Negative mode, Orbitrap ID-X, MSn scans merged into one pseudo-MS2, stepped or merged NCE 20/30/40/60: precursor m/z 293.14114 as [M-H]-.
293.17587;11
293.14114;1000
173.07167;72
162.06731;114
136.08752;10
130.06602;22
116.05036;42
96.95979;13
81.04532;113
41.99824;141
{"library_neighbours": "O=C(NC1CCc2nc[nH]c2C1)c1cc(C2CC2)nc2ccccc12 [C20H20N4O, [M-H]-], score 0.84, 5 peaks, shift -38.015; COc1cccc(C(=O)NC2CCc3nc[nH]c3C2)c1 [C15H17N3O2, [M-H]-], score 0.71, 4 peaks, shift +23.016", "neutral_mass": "294.1481", "formula": "C17H18N4O", "diagnostic_ions": "41.99824 = cyanate", "smiles": "c1cc2ccccc2n1CC(=O)NC1CCn2ccnc2C1"}
